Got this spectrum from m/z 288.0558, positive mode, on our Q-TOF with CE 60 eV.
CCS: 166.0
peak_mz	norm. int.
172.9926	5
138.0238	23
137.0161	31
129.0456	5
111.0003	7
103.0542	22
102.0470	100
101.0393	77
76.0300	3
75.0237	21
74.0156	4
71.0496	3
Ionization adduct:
[M+H]+
Chemical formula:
C13H15Cl2NO2
Which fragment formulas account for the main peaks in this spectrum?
172.9926 C8H7Cl2+, 138.0238 C8H7Cl+, 137.0161 C8H6Cl+, 111.0003 C6H4Cl+, 102.0470 C8H6+, 101.0393 C8H5+, 75.0237 C6H3+, 74.0156 C6H2+
What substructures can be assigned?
amide, benzene ring, aryl chloride
Molecule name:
N-[1-(3,4-dichlorophenyl)ethyl]oxolane-2-carboxamide
Molecular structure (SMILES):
CC(NC(=O)C1CCCO1)c1ccc(Cl)c(Cl)c1
